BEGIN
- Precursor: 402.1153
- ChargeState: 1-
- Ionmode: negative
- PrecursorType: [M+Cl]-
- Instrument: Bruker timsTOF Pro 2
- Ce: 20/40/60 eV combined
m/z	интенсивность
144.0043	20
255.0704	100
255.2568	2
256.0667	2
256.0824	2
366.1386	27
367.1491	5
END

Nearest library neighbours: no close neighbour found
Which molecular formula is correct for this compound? C18H23ClFN3O2
Which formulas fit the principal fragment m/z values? 367.1491 C18H23ClFN3O2-; 366.1386 C18H22ClFN3O2-; 255.0704 C12H13ClFN2O-
NEUTRAL_LOSSES: Cl (a chlorine radical) to 367.1491, ClH (hydrogen chloride) to 366.1386
Connectivity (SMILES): O=C(Nc1ccc(F)c(Cl)c1)C1CCCN(C(=O)NC2CCCC2)C1
